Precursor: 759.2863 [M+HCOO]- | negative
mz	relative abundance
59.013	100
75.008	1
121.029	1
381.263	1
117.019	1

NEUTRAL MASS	714.2888
FORMULA	C37H46O14
FRAGMENTS	59.013 C2H3O2-
NP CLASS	Terpenoids; Diterpenoids
GROUPS	ester, ketone, alcohol, benzene ring
SMILES	CC(=O)OCC(=O)OC1C2C(OC(=O)c3ccccc3)C(C)CC2(O)C(OC(C)=O)C2(C)C3CC(C)(C)C(=O)C3CC1(OC(C)=O)C2OC(C)=O
REPORTED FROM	Euphorbia paralias, Euphorbia segetalis
INSTRUMENT	Orbitrap ID-X
COLLISION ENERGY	NCE 15/20/60 merged
